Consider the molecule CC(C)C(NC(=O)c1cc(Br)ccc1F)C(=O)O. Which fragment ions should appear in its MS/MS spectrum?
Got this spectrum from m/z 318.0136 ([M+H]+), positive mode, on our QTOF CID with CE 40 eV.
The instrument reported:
strong (>30%): 200.9350
medium (5-30%): 109.0452 157.0465 172.9401
weak (<5%): 107.0486 174.9304
Collision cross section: 159.1
